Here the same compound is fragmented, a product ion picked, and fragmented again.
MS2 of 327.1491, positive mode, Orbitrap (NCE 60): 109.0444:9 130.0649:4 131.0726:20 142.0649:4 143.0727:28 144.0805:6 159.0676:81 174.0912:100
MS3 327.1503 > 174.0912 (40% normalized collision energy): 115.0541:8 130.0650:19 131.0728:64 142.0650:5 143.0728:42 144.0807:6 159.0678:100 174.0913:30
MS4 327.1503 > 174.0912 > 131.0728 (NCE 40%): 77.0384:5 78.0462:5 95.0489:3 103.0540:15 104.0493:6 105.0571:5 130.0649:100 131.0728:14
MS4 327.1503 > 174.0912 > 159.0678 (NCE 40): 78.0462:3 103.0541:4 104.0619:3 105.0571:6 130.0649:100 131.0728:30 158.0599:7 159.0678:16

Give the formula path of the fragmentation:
C19H20FN2O2+ -(C8H8FNO)-> C11H12NO+ -(C2H3O)-> C9H9N+
C19H20FN2O2+ -(C8H8FNO)-> C11H12NO+ -(CH3)-> C10H9NO+
Question: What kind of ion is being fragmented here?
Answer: [M+H]+
Question: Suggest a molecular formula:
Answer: C19H19FN2O2
Question: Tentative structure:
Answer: COc1ccc2[nH]cc(CCNC(=O)Cc3ccc(F)cc3)c2c1
